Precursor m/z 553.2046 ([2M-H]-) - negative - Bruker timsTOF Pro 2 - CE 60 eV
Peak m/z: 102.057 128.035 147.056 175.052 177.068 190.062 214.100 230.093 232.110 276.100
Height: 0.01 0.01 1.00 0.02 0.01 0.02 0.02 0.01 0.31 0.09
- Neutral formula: C13H15N3O4
- Can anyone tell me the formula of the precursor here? C26H29N6O8-
- Structure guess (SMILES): c1(C(=O)NC(CC)C(=O)O)ccc2[nH]c(=O)n(C)c2c1
